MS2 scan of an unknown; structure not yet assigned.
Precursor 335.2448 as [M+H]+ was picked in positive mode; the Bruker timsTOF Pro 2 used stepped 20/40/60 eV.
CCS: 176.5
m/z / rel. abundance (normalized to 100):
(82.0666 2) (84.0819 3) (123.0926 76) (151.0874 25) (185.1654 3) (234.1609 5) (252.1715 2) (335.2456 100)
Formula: C18H30N4O2
Smiles: Cc1nn(C)c(C)c1CC(=O)N1CCC(N2CCOC(C)C2)CC1
